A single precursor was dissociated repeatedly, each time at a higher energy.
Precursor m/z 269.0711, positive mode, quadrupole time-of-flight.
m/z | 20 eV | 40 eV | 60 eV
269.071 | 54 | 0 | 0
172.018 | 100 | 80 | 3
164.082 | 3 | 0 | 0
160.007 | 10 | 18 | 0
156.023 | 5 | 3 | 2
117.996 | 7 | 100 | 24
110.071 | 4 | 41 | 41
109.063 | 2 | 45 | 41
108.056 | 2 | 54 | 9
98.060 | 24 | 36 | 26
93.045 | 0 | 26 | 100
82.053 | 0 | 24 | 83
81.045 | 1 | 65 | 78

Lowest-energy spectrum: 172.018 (C5H6N3O2S+) on top. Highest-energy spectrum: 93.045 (C5H5N2+) on top.
Question: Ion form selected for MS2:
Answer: [M+H]+
Question: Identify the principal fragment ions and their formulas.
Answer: 172.018 C5H6N3O2S+; 160.007 C5H6NO3S+; 117.996 C3H4NO2S+; 110.071 C5H8N3+; 108.056 C5H6N3+; 98.060 C5H8NO+; 93.045 C5H5N2+; 81.045 C4H5N2+
Question: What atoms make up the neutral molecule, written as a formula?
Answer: C10H12N4O3S
Question: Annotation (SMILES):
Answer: Cc1ccnc(NS(=O)(=O)c2c(C)noc2C)n1
